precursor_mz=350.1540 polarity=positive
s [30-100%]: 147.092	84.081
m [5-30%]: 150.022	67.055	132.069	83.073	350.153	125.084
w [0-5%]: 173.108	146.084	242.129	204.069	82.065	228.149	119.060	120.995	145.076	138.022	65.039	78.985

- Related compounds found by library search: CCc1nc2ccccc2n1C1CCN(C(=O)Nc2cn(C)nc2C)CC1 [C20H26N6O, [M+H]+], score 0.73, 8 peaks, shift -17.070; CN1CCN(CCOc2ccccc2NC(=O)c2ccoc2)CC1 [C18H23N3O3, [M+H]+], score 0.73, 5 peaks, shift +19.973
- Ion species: [M+H]+
- Exact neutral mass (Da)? 349.1460
- Formula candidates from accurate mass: C17H23N3O3S (+2.0 ppm), C11H26Cl2FN5O2 (+5.6 ppm), C18H24NO4P (+7.0 ppm), C11H23ClF3N5O2 (-7.2 ppm), C22H23NOS (-9.5 ppm); 61 CHNOPSFCl formulas within 10 ppm
- What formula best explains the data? C17H23N3O3S
- Structure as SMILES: C1CN(C(=O)CS(C)(=O)=O)CCC1n1c(CC)nc2ccccc21
- Which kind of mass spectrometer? Bruker timsTOF Pro 2
- Collision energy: 40 eV
- Collision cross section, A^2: 181.5
